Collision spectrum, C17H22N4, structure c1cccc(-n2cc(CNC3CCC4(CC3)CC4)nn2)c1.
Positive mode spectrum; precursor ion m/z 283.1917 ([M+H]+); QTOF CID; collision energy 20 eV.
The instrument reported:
175.0987 (100), 283.1929 (67), 162.1288 (66), 134.0972 (17), 130.0661 (10), 94.0664 (9), 109.1020 (9), 95.0863 (8), 91.0554 (7), 105.0710 (6), 120.0819 (6), 107.0866 (5), 79.0551 (4), 119.0861 (4), 93.0712 (4), 132.0815 (4), 106.0660 (4), 145.1022 (4), 133.0891 (3)
Ion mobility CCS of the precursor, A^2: 175.1
